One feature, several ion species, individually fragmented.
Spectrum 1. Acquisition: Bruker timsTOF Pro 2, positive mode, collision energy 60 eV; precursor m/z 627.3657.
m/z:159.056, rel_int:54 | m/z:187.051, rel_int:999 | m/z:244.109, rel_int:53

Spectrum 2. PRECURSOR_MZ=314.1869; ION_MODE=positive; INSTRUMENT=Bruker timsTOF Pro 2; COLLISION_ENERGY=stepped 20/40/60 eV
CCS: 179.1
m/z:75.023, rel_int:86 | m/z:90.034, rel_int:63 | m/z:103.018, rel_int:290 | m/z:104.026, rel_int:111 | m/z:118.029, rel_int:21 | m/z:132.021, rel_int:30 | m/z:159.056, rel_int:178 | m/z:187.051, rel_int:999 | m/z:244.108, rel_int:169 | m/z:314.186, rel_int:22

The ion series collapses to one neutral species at 313.1792 from 627.3657 as [2M+H]+; 313.1796 from 314.1869 as [M+H]+.
1. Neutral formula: C18H23N3O2
2. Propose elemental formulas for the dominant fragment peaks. from the [2M+H]+ precursor, 244.109 C13H14N3O2+; 187.051 C10H7N2O2+; 159.056 C9H7N2O+
3. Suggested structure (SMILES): Cc1noc(-c2ccc(C(=O)N(C3CC3)C(C)C(C)C)cc2)n1
